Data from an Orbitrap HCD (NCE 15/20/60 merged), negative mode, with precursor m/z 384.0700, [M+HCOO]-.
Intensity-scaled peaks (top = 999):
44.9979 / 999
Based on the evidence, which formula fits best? C14H17N3O3S2
Predicted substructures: amide; sulfone; pyrrolidine; thiophene; pyrazole
Enter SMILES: Cn1cc(C(=O)N2CCC(S(C)(=O)=O)C2)c(-c2cccs2)n1
